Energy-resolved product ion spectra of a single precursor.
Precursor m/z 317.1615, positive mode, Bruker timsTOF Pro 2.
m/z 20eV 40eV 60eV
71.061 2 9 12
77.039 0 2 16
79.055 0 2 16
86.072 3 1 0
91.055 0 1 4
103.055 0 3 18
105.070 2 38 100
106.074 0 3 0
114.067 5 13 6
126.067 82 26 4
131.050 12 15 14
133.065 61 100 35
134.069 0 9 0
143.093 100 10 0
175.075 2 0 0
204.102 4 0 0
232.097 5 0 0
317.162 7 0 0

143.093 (C5H11N4O+) rules the low-energy spectrum, and 105.070 (C8H9+) rules the high-energy one.
Ion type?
[M+H]+
MS2 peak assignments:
143.093 C5H11N4O+; 133.065 C9H9O+; 131.050 C9H7O+; 126.067 C5H8N3O+; 114.067 C4H8N3O+; 105.070 C8H9+; 103.055 C8H7+; 79.055 C6H7+
Formula:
C16H20N4O3
Predicted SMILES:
CN(C)c1noc(CNC(=O)CC2CCOc3ccccc32)n1
Q: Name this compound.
2-(3,4-dihydro-2H-1-benzopyran-4-yl)-N-{[3-(dimethylamino)-1,2,4-oxadiazol-5-yl]methyl}acetamide
